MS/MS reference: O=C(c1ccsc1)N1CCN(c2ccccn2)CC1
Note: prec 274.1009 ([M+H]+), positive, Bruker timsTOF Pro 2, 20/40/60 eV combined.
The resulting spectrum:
274.1014 | 36 C14H16N3OS+
162.1037 | 4 C9H12N3+
154.0328 | 3 C7H8NOS+
110.9902 | 100 C5H3OS+
82.9951 | 13 C4H3S+
Collision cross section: 157.6
